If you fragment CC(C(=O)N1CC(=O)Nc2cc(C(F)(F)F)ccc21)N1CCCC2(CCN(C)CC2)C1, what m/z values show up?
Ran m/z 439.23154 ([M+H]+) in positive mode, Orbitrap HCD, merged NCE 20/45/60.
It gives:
strong: m/z 439.23125 [C22H30F3N4O2+] / 195.18554 [C12H23N2+] / 152.14333 [C10H18N+] / 150.12766 [C10H16N+] / 138.12768 [C9H16N+] / 124.11201 [C8H14N+] / 58.06504 [C3H8N+]
medium: m/z 164.14343 [C11H18N+]
